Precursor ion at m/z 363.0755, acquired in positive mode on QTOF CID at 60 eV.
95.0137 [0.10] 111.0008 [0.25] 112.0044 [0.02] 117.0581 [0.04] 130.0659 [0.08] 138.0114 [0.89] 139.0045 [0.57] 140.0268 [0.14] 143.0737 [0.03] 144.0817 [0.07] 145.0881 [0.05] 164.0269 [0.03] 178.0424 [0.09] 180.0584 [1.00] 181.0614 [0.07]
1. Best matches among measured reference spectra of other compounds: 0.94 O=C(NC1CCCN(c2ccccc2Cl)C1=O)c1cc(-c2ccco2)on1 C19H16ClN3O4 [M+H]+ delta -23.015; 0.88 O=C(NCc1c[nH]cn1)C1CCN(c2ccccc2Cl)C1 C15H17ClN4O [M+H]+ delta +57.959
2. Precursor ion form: [M+H]+
3. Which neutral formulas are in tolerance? C21H12F2N2S (-1.9 ppm), C16H15F4O3P (-3.5 ppm), C17H15ClN2O5 (+3.5 ppm), C9H17F6N2O2PS (+8.2 ppm); 144 CHNOPSFCl formulas within 10 ppm
4. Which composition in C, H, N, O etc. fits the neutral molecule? C17H15ClN2O5
5. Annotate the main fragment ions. 180.0584 C10H11ClN+, 140.0268 C7H7ClN+, 138.0114 C7H5ClN+, 111.0008 C6H4Cl+, 95.0137 C5H3O2+
6. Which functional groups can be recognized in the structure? carboxylic acid; amide; lactam; benzene ring; furan; aryl chloride
7. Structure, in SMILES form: O=C(O)c1ccc(C(=O)NC2CCCN(c3ccccc3Cl)C2=O)o1
